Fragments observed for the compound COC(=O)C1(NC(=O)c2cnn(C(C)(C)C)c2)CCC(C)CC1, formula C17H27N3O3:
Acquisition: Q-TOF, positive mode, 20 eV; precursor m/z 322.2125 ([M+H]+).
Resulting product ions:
above 30% of base peak: [151.0872 / 262.1925]
5-30%: [95.0242 / 290.1877 / 322.2139]
CCS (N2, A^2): 183.1
